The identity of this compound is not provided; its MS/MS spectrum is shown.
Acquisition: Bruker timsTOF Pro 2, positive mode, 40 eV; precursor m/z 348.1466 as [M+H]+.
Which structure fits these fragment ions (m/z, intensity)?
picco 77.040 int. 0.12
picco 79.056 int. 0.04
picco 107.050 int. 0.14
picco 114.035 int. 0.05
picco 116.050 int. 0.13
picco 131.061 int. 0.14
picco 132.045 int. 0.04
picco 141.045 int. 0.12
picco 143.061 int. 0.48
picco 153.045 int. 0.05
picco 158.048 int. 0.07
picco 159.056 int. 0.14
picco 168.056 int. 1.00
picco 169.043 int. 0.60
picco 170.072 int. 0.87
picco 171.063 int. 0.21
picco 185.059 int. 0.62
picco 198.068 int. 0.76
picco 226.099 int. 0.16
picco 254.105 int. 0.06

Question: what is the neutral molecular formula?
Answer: C19H17N5O2
Question: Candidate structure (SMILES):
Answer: O=c1c2nnn(-c3ccccc3)c2ncn1CCCOc1ccccc1
